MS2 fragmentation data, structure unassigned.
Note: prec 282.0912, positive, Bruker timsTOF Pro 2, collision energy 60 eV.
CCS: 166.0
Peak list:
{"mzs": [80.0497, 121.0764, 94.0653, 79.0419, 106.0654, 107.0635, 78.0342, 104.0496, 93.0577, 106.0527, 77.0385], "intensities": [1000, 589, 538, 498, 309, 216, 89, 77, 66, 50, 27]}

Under [M+H]+, neutral M equals 282.0912 - 1.0073 = 281.0839 Da.
Taking C12H15N3O3S from the 32 candidates at 10 ppm (+1.8 ppm error, RDBE 7).
Identify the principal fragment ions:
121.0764 C7H9N2+, loss of C5H7NO3S
106.0654 C7H8N+, loss of C5H8N2O3S
94.0653 C6H8N+, loss of C6H8N2O3S
80.0497 C5H6N+, loss of C7H10N2O3S
79.0419 C5H5N+, loss of C7H11N2O3S
Formula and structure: C12H15N3O3S; Cc1noc(C)c1S(=O)(=O)NC(C)c1ccncc1
